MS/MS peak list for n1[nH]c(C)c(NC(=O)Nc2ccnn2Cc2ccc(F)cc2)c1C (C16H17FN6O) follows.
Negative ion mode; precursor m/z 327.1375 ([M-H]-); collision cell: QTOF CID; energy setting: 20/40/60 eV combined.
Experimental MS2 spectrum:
s (above 30% of base peak): 81.0343; 136.0517 [C6H6N3O-]; 190.0785 [C10H9FN3-] | m (5-30%): 149.0518; 327.1379 [C16H16FN6O-] | w (below 5%): 94.0413 [C4H4N3-]; 95.0310 [C6H4F-]; 110.0722 [C5H8N3-]; 188.0624 [C10H7FN3-]
